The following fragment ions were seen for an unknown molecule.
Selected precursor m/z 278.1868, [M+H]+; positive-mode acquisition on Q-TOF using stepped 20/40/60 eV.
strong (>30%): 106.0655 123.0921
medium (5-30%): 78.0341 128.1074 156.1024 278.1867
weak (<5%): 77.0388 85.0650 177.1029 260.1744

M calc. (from [M+H]+): 278.1868 - 1.0073 = 277.1795 Da
Note: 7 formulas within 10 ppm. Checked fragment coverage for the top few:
C8H23N9S -0.7 ppm, 39%
C15H23N3O2 +1.8 ppm, 100%
C12H24FN3O3 -2.3 ppm, 16%
C13H28NO3P -4.2 ppm, 16%
C8H20FN9O +7.4 ppm, 51%
On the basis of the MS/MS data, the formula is C15H23N3O2 (+1.8 ppm; 6 rings and double bonds).
Consistent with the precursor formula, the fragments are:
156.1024 C8H14NO2+, loss of C7H10N2
128.1074 C7H14NO+, loss of C8H10N2O
123.0921 C7H11N2+, loss of C8H13NO2
106.0655 C7H8N+, loss of C8H16N2O2
78.0341 C5H4N+, loss of C10H20N2O2
Cleaved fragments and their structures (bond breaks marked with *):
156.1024 *C(=O)C(C)NC(=O)C(C)(C)C
128.1074 *C(C)NC(=O)C(C)(C)C
123.0921 *NC(C)c1ccccn1
106.0655 *C(C)c1ccccn1
Verdict: 2-(2,2-dimethylpropanamido)-N-[1-(pyridin-2-yl)ethyl]propanamide, formula C15H23N3O2, SMILES CC(NC(=O)C(C)(C)C)C(=O)NC(C)c1ccccn1.
